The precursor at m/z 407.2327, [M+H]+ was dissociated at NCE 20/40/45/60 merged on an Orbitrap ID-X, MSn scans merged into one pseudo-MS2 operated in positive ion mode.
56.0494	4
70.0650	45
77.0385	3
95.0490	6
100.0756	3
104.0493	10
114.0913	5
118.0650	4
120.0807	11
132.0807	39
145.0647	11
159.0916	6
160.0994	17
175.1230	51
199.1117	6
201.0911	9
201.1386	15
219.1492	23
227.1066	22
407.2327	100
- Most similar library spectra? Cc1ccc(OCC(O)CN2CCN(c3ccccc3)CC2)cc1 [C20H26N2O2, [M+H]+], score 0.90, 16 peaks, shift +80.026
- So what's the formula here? C25H30N2O3
- SMILES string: OC(COc1ccc2oc3c(c2c1)CCCC3)CN1CCN(c2ccccc2)CC1
